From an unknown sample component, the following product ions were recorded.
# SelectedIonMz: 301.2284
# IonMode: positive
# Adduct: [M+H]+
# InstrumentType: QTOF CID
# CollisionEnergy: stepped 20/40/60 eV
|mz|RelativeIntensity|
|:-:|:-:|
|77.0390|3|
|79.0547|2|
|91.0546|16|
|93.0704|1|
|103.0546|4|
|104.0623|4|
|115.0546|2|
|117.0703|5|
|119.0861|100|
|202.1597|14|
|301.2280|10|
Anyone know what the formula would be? C19H28N2O. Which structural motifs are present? amide; secondary amine; benzene ring. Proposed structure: Cc1cccc(CNC2(C(=O)NCC3CC3)CCCC2)c1C.
